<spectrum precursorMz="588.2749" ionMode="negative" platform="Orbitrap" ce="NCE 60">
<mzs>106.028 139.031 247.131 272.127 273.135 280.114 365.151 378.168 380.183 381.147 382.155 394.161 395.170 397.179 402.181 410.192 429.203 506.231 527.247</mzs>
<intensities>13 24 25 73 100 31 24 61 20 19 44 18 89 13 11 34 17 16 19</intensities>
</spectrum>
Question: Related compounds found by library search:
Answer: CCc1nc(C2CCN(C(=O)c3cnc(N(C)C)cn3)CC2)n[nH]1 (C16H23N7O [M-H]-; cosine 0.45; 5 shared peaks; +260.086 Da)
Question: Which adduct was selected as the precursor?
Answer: [M+HCOO]-
Question: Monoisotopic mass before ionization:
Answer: 543.2769
Question: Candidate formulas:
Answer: C27H35F2N7O3 (-0.5 ppm), C35H39F2NS (-0.8 ppm), C33H33N7O (+3.8 ppm); 121 CHNOPSFCl formulas within 5 ppm
Question: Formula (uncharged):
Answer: C27H35F2N7O3
Question: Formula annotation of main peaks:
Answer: 506.231 C26H29FN7O3-; 429.203 C24H25N6O2-; 139.031 C6H4FN2O-
Question: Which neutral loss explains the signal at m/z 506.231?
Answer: C2H7FO2
Question: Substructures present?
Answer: amide; lactam; methoxy; tertiary amine; aniline nitrogen; benzene ring; piperidine
Question: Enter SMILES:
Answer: COc1cc(C(=O)NC2CCN(C)CC2)ccc1Nc1ncc2c(n1)N(C1CCCC1)CC(F)(F)C(=O)N2C
